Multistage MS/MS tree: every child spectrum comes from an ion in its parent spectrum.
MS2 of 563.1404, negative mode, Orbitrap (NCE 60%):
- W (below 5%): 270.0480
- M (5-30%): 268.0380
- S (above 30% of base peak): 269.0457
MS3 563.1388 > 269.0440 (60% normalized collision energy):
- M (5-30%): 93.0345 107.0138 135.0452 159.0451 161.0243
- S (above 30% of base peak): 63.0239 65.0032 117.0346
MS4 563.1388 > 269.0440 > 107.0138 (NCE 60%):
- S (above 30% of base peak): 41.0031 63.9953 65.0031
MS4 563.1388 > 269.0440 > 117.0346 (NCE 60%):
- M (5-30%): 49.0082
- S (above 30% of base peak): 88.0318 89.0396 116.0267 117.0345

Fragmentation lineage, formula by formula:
C26H27O14- -(C11H18O9)-> C15H9O5- -(C9H6O3)-> C6H3O2-
C26H27O14- -(C11H18O9)-> C15H9O5- -(C7H4O4)-> C8H5O-
What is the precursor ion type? [M-H]-
Determine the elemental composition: C26H28O14
Compound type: Flavonoids / Flavonoid glycosides
Substance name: apiin
Give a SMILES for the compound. O=c1cc(-c2ccc(O)cc2)oc2cc(OC3OC(CO)C(O)C(O)C3OC3OCC(O)(CO)C3O)cc(O)c12
Known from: Petroselinum crispum, Linum salsoloides and others
